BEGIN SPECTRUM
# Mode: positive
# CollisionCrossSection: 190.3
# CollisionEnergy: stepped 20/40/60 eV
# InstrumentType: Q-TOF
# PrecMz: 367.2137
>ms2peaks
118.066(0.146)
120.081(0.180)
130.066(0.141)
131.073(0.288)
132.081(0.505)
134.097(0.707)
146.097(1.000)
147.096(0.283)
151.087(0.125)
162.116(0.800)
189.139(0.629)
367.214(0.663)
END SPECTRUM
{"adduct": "[M+H]+", "neutral_mass": "366.2056", "formula": "C21H26N4O2", "smiles": "C1CN(C(C)C(=O)Nc2cccc(C(=O)NC)c2)Cc2ccccc2N1C"}
